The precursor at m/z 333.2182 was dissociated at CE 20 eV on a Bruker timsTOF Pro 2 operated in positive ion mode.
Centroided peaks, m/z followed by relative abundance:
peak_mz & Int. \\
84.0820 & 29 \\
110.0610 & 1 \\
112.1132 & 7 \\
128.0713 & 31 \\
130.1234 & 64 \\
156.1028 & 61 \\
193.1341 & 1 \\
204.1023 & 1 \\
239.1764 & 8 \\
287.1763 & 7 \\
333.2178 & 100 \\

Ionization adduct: [M+H]+
Parent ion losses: C2H6O (ethanol) to 287.1763
From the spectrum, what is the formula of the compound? C19H28N2O3
Structure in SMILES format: CCOC1CCN(C(=O)NC2CCCC2Oc2ccccc2)CC1
